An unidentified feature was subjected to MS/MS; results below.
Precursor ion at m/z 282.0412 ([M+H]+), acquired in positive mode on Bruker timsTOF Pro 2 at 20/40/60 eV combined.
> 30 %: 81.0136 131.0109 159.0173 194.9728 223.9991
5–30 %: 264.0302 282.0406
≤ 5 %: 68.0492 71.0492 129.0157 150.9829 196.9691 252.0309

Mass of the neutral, [M+H]+ basis: 282.0412 - 1.0073 = 281.0339 Da
Mass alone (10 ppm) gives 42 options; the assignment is C10H10F3NO3S, error +2.0 ppm, RDBE 5.
Peak-by-peak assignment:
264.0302 C10H9F3NO2S+, loss of water (H2O)
223.9991 C7H5F3NO2S+, loss of C3H6O
194.9728 C6H2F3O2S+, loss of C4H9NO
150.9829 C5H2F3S+, loss of C5H9NO3
131.0109 C6H2F3+, loss of C4H9NO3S
71.0492 C4H7O+, loss of C6H4F3NO2S
68.0492 C4H6N+, loss of C6H5F3O3S
Annotation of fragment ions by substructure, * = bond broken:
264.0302 *CC1CN(S(=O)(=O)c2cc(F)c(F)c(F)c2)C1
194.9728 *S(=O)(=O)c1cc(F)c(F)c(F)c1
131.0109 *c1cc(F)c(F)c(F)c1
71.0492 *CC(C*)CO
Answer: C10H10F3NO3S, O=S(=O)(c1cc(F)c(F)c(F)c1)N1CC(CO)C1
